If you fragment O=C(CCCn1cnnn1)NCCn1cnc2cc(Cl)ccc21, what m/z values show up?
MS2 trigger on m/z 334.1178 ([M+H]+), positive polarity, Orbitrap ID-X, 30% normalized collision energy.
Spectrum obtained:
+ (≤ 5 %): 69.0697, 86.0599 [C4H8NO+], 111.0552, 139.0864, 182.1036 [C7H12N5O+], 306.1116
++ (5–30 %): 69.0334 [C4H5O+], 84.0806 [C5H10N+], 137.0707, 153.0213 [C7H6ClN2+], 264.0898 [C13H15ClN3O+]
+++ (> 30 %): 112.0755 [C6H10NO+], 154.0974
